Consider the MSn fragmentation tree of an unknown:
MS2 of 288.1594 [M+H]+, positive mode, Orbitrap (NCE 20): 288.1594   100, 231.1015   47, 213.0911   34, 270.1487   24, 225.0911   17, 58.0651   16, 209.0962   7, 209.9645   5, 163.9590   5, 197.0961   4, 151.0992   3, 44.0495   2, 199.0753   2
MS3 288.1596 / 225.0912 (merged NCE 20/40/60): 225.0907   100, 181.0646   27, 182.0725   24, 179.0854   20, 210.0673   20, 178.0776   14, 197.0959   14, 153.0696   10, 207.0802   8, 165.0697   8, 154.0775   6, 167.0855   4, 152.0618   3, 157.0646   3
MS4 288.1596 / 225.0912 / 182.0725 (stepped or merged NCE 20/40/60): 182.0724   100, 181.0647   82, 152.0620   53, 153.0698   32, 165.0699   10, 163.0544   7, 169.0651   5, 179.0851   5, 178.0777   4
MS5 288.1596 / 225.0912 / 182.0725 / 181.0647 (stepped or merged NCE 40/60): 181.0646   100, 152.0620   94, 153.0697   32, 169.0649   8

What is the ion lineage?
C17H22NO3+, minus C2H9NO gives C15H13O2+, minus C2H3O gives C13H10O+, minus H gives C13H9O+
Formula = C17H21NO3
Np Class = Alkaloids / Tyrosine alkaloids / Amarylidaceae alkaloids
Smiles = COc1ccc2c3c1OC1CC(O)C=CC31CCN(C)C2
Name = galanthamine
